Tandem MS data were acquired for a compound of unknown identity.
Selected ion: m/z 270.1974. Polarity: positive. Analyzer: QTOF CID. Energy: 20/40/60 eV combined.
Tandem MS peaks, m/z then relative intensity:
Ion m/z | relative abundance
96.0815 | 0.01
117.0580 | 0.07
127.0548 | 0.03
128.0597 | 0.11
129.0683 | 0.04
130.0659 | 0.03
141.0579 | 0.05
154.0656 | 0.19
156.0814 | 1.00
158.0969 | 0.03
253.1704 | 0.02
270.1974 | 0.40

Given [M+H]+, one obtains M = 270.1974 - 1.0073 = 269.1901 Da.
Candidates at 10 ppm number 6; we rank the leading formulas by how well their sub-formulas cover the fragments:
C17H23N3 +3.4 ppm, 91%
C7H21F2N9 +4.9 ppm, 78%
C16H28ClN -3.4 ppm, 1%
The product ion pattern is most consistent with C17H23N3 (mass error +3.4 ppm, RDBE 8).
Annotated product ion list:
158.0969 C11H12N+, loss of C6H12N2
156.0814 C11H10N+, loss of C6H14N2
154.0656 C11H8N+, loss of C6H16N2
141.0579 C10H7N+, loss of C7H17N2
130.0659 C9H8N+, loss of C8H16N2
Parts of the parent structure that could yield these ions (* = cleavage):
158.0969 *Cc1cc(C)c2ncccc2c1
156.0814 *Cc1cc(C)c2ncccc2c1
154.0656 *Cc1cc(C)c2ncccc2c1
141.0579 *c1cc(C)c2ncccc2c1
On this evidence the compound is rac-1-[(3R,4S)-4-methyl-1-[(8-methylquinolin-6-yl)methyl]pyrrolidin-3-yl]methanamine (C17H23N3), SMILES N1(Cc2cc(C)c3ncccc3c2)CC(C)C(CN)C1.
